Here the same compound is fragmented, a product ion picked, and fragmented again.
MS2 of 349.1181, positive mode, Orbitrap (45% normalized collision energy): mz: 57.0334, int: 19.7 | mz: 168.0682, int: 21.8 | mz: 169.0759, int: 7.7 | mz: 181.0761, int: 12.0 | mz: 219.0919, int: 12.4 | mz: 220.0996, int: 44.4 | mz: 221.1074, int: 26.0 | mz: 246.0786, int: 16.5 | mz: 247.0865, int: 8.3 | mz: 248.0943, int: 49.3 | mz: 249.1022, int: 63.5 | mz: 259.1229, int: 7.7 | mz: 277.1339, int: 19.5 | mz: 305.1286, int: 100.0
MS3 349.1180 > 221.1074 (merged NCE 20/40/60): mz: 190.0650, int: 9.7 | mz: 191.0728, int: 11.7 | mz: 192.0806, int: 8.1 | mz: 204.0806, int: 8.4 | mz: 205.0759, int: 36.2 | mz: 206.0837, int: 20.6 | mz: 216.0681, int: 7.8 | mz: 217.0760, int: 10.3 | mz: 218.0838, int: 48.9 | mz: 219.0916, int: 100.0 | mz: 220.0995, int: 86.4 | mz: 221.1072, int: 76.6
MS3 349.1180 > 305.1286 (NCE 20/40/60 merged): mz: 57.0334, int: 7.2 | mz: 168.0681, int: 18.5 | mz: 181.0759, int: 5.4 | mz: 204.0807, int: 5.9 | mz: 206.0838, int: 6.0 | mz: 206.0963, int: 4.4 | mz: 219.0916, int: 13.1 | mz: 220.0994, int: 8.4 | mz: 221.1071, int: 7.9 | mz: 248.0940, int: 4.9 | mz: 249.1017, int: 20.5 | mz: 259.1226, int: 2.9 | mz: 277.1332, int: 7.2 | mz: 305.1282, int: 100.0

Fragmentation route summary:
C20H17N2O4+ -(C5H4O4)-> C15H13N2+
C20H17N2O4+ -(CO2)-> C19H17N2O2+
Ion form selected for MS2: [M+H]+
Based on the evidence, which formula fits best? C20H16N2O4
Class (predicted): Camptothecins
Output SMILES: c1(=O)c2c(cc3n1Cc1cc4ccccc4nc1-3)C(O)(CC)C(=O)OC2
Identify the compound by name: camptothecin
In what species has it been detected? Camptotheca acuminata, Nothapodytes nimmoniana, among others
